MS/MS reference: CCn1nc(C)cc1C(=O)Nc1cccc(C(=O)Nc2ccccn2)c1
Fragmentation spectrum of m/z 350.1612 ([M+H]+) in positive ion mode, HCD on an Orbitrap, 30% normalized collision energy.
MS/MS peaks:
abundant [>30%]	256.1080 [C14H14N3O2+]
less abundant [5-30%]	96.0443,237.1135,332.1505 [C19H18N5O+],350.1607 [C19H20N5O2+]
low abundance [<5%]	111.0916 [C6H11N2+],137.0713 [C7H9N2O+]
